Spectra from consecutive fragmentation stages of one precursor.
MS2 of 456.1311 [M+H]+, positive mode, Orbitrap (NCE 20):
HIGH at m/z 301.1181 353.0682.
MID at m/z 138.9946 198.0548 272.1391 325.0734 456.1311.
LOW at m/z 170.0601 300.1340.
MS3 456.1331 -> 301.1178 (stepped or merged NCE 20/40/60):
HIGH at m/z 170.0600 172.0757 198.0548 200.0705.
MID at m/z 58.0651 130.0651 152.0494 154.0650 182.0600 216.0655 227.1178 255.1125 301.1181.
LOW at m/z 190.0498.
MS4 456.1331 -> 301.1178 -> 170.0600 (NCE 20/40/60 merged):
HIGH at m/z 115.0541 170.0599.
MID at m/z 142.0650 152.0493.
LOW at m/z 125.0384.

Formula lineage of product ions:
C23H23ClN3O5+ -(C7H6ClNO)-> C16H17N2O4+ -(C5H9NO3)-> C11H8NO+
Formula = C23H22ClN3O5
Smiles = CCC(NC(=O)C(Cc1cc(=O)[nH]c2ccccc12)NC(=O)c1ccc(Cl)cc1)C(=O)O
